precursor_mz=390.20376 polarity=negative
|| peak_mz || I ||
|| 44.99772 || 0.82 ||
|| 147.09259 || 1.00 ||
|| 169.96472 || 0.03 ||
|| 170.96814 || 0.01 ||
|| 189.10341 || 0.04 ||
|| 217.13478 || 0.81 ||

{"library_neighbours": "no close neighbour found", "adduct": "[M+HCOO]-", "neutral_mass": "345.2052", "candidate_formulas": "C11H29ClFN7O2 (+0.1 ppm), C19H27N3O3 (+0.9 ppm), C9H25F2N9O3 (+2.1 ppm), C14H28ClN7O (+3.4 ppm), C17H32NO4P (-3.9 ppm); 16 CHNOPSFCl formulas within 5 ppm", "formula": "C19H27N3O3", "precursor_ion": "C20H28N3O5-", "fragments": "217.13478 C13H17N2O-, 189.10341 C11H13N2O-, 147.09259 C9H11N2-", "rdbe": "8", "smiles": "CC(C)C(=O)N1CCCc2ccc(NC(=O)NCC3CCCO3)cc21", "instrument": "Orbitrap ID-X", "collision_energy": "60% (normalized)"}
